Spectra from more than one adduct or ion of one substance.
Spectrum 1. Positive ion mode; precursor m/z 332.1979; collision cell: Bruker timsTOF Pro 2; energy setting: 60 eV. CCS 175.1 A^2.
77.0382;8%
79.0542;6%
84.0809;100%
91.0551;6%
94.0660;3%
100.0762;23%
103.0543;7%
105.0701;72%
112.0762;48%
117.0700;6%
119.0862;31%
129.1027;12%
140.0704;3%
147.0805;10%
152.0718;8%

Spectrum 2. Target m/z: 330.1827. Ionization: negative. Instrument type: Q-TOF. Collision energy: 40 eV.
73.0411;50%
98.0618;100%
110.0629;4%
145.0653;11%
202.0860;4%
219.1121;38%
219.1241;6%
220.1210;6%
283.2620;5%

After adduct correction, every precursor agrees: 331.1906 from 332.1979 as [M+H]+; 331.1900 from 330.1827 as [M-H]-.
Chemical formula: C18H25N3O3. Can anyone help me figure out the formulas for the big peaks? from the [M+H]+ precursor, 119.0862 C9H11+, 112.0762 C6H10NO+, 105.0701 C8H9+, 100.0762 C5H10NO+, 84.0809 C5H10N+. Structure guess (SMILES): Cc1ccc(CCC(=O)NCC(=O)N2CCCC(C(N)=O)C2)cc1.
